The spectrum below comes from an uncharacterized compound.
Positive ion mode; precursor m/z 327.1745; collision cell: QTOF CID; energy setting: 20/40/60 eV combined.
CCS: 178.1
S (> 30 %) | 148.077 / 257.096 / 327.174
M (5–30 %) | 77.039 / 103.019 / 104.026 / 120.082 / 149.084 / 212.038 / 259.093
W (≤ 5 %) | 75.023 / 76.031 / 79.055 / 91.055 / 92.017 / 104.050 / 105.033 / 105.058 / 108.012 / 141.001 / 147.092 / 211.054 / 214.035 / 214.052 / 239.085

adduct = [M+H]+
formula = C16H26N2O3S
groups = amide, sulfonamide, benzene ring
name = 4-(dimethylsulfamoyl)-N-ethyl-N-(3-methylbutan-2-yl)benzamide
smiles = CCN(C(=O)c1ccc(S(=O)(=O)N(C)C)cc1)C(C)C(C)C
